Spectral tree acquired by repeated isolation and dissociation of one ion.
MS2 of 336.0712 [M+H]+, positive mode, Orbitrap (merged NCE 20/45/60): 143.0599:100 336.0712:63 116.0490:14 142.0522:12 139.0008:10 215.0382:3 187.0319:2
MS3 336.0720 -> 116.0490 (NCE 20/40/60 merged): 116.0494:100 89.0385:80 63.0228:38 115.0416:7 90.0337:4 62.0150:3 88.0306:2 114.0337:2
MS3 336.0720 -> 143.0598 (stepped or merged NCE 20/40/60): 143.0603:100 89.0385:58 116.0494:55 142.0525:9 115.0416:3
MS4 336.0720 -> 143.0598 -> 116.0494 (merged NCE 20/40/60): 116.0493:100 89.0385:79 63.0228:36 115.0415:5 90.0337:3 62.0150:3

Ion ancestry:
C17H11FN5S+ -(C9H5FN4S)-> C8H6N+
formula: C17H10FN5S
smiles: Fc1cccc(-c2nn3c(-c4cc5ccccc5[nH]4)nnc3s2)c1
